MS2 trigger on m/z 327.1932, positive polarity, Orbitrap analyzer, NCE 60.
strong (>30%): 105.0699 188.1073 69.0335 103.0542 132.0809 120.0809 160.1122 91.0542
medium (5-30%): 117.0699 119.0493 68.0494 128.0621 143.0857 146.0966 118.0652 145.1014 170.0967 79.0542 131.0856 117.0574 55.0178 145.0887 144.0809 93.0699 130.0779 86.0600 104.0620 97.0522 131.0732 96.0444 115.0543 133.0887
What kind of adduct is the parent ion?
[M+H]+
So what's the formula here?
C17H22N6O
Give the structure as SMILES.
CN(c1nnnn1Cc1ccc(CN2CCCC2=O)cc1)C1CC1
